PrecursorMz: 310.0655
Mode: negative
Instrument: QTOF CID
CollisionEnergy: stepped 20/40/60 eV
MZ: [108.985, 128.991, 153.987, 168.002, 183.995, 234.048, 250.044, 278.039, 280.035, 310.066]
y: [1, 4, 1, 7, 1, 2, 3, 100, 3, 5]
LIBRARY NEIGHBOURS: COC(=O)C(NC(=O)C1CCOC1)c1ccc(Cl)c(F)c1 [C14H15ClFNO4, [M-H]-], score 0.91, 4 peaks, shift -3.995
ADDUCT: [M-H]-
FORMULA: C15H15ClFNO3
SMILES: COC(=O)C(NC(=O)C1CC=CC1)c1ccc(Cl)c(F)c1
